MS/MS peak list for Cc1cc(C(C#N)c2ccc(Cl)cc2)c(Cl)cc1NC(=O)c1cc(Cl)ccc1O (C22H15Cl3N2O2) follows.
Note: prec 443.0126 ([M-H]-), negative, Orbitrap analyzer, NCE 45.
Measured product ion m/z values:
126.995:68 279.032:21 315.008:18 362.013:93 380.024:26 397.990:100 443.012:85
